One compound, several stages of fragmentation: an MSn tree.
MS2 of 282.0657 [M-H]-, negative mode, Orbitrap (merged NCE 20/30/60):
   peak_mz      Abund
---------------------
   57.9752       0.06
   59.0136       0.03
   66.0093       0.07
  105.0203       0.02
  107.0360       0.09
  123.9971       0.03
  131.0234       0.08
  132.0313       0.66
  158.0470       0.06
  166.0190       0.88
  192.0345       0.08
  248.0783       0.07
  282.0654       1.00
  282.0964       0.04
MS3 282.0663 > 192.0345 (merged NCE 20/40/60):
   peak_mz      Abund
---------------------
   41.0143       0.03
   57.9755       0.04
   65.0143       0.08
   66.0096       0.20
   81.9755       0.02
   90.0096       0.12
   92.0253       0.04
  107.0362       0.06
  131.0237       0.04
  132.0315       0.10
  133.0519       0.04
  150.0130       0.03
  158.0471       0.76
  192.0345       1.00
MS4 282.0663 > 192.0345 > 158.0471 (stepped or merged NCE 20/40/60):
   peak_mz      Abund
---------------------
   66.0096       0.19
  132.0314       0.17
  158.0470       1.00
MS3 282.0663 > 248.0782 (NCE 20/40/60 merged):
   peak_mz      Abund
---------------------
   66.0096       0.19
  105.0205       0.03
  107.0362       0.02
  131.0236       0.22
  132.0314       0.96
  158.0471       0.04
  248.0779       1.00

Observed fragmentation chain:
C10H12N5O3S- -(C3H6O3)-> C7H6N5S- -(H2S)-> C7H4N5-
C10H12N5O3S- -(H2S)-> C10H10N5O3-
FORMULA: C10H13N5O3S
SMILES: n1cn(C2CC(O)C(CO)O2)c2nc(N)nc(S)c12
